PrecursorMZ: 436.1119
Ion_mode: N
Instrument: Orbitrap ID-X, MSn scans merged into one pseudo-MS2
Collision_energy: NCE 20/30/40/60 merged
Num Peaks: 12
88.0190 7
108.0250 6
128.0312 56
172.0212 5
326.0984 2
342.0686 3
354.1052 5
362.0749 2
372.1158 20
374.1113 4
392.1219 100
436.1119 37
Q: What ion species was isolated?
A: [M-H]-
Q: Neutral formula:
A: C22H22ClF2NO4
Q: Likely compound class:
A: Benzene and substituted derivatives / Anilides
Q: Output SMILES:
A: CC1(C)CCC(C)(C)c2c1cc(C(=O)Nc1cc(F)c(C(=O)O)c(F)c1)c(O)c2Cl
